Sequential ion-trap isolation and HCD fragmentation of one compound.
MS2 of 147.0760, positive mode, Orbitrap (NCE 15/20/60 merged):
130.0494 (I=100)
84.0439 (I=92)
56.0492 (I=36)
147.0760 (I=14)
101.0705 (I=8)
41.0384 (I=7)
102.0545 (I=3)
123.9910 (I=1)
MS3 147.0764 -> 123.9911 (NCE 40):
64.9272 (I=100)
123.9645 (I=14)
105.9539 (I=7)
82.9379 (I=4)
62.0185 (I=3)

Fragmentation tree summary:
C5H11N2O3+ -(CH11)-> C4N2O3+
ADDUCT: [M+H]+
FORMULA: C5H10N2O3
CLASS: Organic acids and derivatives > Carboxylic acids and derivatives > Amino acids, peptides, and analogues
NP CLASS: Amino acids and Peptides; Small peptides; Aminoacids
NAME: glutamine
SMILES: NC(=O)CCC(N)C(=O)O
REPORTED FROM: Caenorhabditis elegans, Homo sapiens, Solanum lycopersicum and others
